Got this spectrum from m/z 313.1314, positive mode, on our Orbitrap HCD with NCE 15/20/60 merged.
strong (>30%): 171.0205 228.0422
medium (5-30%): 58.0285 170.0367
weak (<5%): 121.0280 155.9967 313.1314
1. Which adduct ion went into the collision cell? [M+H]+
2. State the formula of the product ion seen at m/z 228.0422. C10H11ClNO3+
3. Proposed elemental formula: C15H21ClN2O3
4. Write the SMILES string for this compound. COc1cc(CNC2CCCC2)cc(Cl)c1OCC(N)=O
